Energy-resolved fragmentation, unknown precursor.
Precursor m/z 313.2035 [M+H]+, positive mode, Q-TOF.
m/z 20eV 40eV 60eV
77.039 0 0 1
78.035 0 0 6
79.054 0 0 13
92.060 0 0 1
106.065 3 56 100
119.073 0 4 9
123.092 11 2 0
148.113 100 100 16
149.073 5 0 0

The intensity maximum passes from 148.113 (C10H14N+) at low energy to 106.065 (C7H8N+) at high energy.
Key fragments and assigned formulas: 148.113 C10H14N+; 123.092 C7H11N2+; 106.065 C7H8N+; 79.054 C6H7+. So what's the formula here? C18H24N4O. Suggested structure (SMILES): CCCNc1ccc(CNC(=O)NC(C)c2ccccn2)cc1.
